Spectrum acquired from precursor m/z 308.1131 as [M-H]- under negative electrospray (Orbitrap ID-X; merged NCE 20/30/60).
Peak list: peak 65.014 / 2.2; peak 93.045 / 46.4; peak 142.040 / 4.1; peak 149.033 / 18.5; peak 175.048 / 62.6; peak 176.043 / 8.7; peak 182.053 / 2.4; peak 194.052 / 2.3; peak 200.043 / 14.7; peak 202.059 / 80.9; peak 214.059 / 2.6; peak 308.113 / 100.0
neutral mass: 309.1201
precursor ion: C14H13F3N5-
fragments: 202.059 C8H7F3N3-, 200.043 C8H5F3N3-, 176.043 C6H5F3N3-, 175.048 C7H6F3N2-, 149.033 C5H4F3N2-, 142.040 C8H4N3-, 93.045 C5H5N2-
formula: C14H14F3N5
rdbe: 9
groups: pyridine; pyrimidine; trifluoromethyl
name: 2-methyl-N-[1-(pyridin-2-yl)azetidin-3-yl]-6-(trifluoromethyl)pyrimidin-4-amine
smiles: C1C(Nc2cc(C(F)(F)F)nc(C)n2)CN1c1ccccn1
